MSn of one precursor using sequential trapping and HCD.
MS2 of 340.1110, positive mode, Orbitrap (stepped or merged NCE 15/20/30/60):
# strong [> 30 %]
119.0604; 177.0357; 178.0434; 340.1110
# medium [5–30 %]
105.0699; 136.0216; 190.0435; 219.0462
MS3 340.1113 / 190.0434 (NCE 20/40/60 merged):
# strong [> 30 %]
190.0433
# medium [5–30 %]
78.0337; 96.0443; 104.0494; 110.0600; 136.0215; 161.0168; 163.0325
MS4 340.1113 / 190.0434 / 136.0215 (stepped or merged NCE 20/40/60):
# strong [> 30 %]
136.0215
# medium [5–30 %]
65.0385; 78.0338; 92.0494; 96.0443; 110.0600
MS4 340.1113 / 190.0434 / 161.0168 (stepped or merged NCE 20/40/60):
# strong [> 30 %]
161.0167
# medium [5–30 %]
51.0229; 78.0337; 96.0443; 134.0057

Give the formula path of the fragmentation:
C18H18N3O2S+, minus C9H10O2 gives C9H8N3S+, minus C2H2N2 gives C7H6NS+
C18H18N3O2S+, minus C9H10O2 gives C9H8N3S+, minus CH3N gives C8H5N2S+
adduct: [M+H]+
formula: C18H17N3O2S
smiles: C(=O)(COc1ccc(C)cc1C)Nc1ncc(-c2ccccn2)s1
